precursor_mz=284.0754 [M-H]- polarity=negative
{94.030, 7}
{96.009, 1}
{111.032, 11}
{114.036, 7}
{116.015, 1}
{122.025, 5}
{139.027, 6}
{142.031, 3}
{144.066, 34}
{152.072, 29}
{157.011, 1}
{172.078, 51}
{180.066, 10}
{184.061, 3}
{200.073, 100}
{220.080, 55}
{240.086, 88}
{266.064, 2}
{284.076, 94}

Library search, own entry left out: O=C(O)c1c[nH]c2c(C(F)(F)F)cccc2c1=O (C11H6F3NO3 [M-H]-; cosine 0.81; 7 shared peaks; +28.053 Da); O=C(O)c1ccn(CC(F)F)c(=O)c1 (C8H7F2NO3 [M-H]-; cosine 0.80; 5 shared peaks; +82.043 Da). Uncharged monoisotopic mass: 285.0824. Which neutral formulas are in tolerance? C10H14F3NO5 (+0.9 ppm), C13H16FNO3S (-2.9 ppm), C8H11F4N5O2 (-7.8 ppm); 32 CHNOPSFCl formulas within 10 ppm. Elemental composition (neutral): C10H14F3NO5. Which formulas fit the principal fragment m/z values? 240.086 C9H13F3NO3-, 200.073 C9H11FNO3-, 144.066 C6H10NO3-. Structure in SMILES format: O=C(O)CC1COCCN1C(=O)COCC(F)(F)F. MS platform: Bruker timsTOF Pro 2. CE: 20 eV. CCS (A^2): 158.6.
